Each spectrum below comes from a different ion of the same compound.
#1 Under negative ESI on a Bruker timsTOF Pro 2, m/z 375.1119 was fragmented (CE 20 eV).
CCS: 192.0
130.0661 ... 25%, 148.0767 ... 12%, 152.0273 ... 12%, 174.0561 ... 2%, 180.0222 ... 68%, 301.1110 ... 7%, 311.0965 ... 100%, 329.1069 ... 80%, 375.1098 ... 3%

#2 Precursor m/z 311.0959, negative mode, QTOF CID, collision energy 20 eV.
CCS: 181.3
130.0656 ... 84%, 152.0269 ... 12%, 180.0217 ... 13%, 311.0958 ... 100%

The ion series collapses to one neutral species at 330.1137 from 375.1119 as [M+HCOO]-, 330.1137 from 311.0959 as [M-H-H2O]-.
formula	C18H19ClN2O2
fragments	from the [M+HCOO]- precursor, 329.1069 C18H18ClN2O2-, 311.0965 C18H16ClN2O-, 180.0222 C9H7ClNO-, 152.0273 C8H7ClN-, 130.0661 C9H8N-
smiles	Cc1cc(CNC(=O)NC2c3ccccc3CC2O)ccc1Cl
